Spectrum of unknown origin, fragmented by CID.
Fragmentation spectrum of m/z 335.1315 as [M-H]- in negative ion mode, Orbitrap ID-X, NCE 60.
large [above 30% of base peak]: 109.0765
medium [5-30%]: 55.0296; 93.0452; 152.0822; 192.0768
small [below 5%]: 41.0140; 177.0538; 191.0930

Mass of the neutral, [M-H]- basis: 335.1315 + 1.0073 = 336.1388 Da
The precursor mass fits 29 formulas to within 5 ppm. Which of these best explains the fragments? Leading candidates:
C12H25N4O3PS +0.8 ppm, 100%
C11H21FN6O3S +2.3 ppm, 100%
C16H18F2N4O2 -3.0 ppm, 100%
Result: C16H18F2N4O2 (-3.0 ppm, RDBE 9). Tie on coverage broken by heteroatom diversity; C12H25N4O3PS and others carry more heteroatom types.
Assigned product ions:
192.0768 C9H10N3O2-, loss of C7H7F2N
191.0930 C9H11N4O-, loss of C7H6F2O
152.0822 C7H10N3O-, loss of C9H7F2NO
109.0765 C6H9N2-, loss of C10H8F2N2O2
The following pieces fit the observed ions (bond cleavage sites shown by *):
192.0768 *C(=O)Cn1c(N)nc(CC)c(C)c1=O
152.0822 *n1c(N)nc(CC)c(C)c1=O
The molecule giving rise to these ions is CCc1nc(N)n(CC(=O)NCc2ccc(F)cc2F)c(=O)c1C (C16H18F2N4O2).
